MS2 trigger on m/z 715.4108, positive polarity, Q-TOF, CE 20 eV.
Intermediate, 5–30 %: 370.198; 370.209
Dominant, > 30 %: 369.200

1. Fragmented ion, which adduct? [2M+Na]+
2. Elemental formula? C17H26N6O2
